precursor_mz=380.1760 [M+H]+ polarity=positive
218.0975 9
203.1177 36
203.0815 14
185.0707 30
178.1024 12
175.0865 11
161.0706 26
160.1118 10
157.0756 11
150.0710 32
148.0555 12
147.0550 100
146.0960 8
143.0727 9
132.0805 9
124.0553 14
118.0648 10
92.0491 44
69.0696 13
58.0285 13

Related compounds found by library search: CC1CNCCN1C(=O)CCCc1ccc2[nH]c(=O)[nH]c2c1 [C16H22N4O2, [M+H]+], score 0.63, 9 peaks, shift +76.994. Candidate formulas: C12H20F3N9O2 (-1.3 ppm), C22H22FN3O2 (-2.3 ppm), C15H27F2N5S2 (+3.0 ppm), C18H18FN9 (+4.8 ppm), C16H28Cl2FN5 (-4.9 ppm); 39 CHNOPSFCl formulas within 5 ppm. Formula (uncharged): C22H22FN3O2. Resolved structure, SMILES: O=C(CCCc1ccc2[nH]c(=O)[nH]c2c1)N1CC2(CCC2)c2c(F)cccc21. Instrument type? Orbitrap ID-X. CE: NCE 60%.
